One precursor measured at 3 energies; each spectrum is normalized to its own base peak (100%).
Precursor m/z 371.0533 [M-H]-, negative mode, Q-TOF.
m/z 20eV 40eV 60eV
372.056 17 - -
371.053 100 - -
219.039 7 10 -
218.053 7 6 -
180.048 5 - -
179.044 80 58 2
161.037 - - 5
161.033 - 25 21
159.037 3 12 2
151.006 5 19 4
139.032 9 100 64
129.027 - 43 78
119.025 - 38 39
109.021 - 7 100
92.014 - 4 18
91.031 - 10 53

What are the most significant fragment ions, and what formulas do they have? 179.044 C6H6F3N2O-, 161.033 C6H4F3N2-, 159.037 C6H5F2N2O-, 139.032 C6H4FN2O-, 129.027 C5H3F2N2-, 92.014 C5H2NO-
What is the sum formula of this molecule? C15H12ClF3N4O2
Title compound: 2-(1-{[5-(3-chlorophenyl)-1,3,4-oxadiazol-2-yl]methyl}-3-(trifluoromethyl)-1H-pyrazol-4-yl)ethan-1-ol
Structure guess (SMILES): C(F)(F)(F)c1nn(Cc2nnc(-c3cccc(Cl)c3)o2)cc1CCO
